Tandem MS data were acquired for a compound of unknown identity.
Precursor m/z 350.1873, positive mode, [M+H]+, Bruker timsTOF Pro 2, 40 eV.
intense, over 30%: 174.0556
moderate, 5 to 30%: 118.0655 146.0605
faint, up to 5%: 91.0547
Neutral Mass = 349.1790
Precursor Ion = C21H24N3O2+
Fragments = 174.0556 C10H8NO2+; 146.0605 C9H8NO+; 118.0655 C8H8N+
Formula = C21H23N3O2
Rdbe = 12
Groups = amide; lactam; aniline nitrogen; benzene ring; piperazine
Smiles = Cc1cccc(N2CCN(C(=O)c3ccc4c(c3)CCC(=O)N4)CC2)c1
Name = 6-[4-(3-methylphenyl)piperazine-1-carbonyl]-1,2,3,4-tetrahydroquinolin-2-one
